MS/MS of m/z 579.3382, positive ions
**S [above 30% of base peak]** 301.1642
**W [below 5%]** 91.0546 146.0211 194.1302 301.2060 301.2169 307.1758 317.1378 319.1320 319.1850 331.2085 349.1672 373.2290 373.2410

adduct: [2M+Na]+
neutral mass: 278.1743
formula: C14H22N4O2
fragments: 301.1642 C14H22N4NaO2+
groups: amide, alcohol
smiles: O=C(NCC1CCCCC1O)C1CCc2[nH]nnc2C1
instrument: Bruker timsTOF Pro 2
collision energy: 20/40/60 eV combined
ccs: 231.3
